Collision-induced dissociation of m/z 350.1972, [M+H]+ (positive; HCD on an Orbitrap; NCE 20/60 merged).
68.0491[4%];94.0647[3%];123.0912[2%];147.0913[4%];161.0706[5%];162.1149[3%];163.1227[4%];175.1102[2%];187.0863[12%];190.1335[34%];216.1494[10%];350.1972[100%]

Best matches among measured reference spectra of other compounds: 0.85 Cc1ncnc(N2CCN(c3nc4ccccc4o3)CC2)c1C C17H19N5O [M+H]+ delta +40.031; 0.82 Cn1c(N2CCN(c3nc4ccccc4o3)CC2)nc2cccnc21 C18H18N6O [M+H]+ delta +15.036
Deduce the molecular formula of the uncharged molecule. C20H23N5O
Enter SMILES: CCc1cc(N2CCN(c3nc4ccccc4o3)CC2)nc(C2CC2)n1
